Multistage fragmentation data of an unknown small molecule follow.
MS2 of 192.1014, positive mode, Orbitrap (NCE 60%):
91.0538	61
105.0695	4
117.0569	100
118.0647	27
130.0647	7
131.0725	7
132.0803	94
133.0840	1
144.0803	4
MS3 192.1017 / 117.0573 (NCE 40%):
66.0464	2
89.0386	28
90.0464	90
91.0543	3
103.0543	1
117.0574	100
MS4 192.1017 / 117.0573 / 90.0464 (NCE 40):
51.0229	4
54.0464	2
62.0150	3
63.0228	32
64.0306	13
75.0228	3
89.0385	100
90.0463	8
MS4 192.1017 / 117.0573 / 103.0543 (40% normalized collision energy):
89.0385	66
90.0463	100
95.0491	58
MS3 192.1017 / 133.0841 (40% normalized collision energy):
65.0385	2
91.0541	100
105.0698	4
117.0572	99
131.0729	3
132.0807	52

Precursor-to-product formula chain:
C11H14NO2+, minus C3H7O2 gives C8H7N+, minus CHN gives C7H6+
C11H14NO2+, minus C3H7O2 gives C8H7N+, minus N gives C8H7+
{"adduct": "[M+H]+", "formula": "C11H13NO2", "smiles": "c1cccc2c1C(CC(=O)O)CN2C"}
